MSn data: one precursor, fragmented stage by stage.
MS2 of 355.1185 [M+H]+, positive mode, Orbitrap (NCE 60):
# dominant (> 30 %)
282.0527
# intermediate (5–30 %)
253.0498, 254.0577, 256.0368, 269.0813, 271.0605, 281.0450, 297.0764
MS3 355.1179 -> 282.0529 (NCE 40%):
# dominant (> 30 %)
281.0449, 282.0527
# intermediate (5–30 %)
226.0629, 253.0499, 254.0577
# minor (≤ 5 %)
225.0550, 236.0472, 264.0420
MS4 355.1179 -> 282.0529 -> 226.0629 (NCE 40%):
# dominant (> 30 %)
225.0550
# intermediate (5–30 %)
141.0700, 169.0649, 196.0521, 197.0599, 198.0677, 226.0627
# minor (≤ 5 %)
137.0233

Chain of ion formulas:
C20H19O6+ -(C4H9O)-> C16H10O5+ -(C2O2)-> C14H10O3+
1. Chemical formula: C20H18O6
2. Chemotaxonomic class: Benzopyrans / 1-benzopyrans
3. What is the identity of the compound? Chaetoxanthone B
4. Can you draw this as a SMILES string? c12c(cc3oc4cccc(OC)c4c(=O)c3c1O)OC1(C)CCCC2O1
